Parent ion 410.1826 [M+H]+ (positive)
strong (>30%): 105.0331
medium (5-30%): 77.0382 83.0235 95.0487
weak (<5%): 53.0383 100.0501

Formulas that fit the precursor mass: C21H29ClFN3S (-0.4 ppm), C21H23N5O4 (+0.8 ppm), C20H27NO8 (+4.0 ppm); 56 CHNOPSFCl formulas within 5 ppm. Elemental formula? C21H23N5O4. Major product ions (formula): 105.0331 C7H5O+, 77.0382 C6H5+. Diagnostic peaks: 105.0331 = benzoyl; 77.0382 = phenyl. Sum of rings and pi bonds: 13. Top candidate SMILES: CCOc1cc(Nc2nc(=O)[nH]nc2C)c(OCC)cc1NC(=O)c1ccccc1. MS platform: Orbitrap ID-X. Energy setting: 60% (normalized).
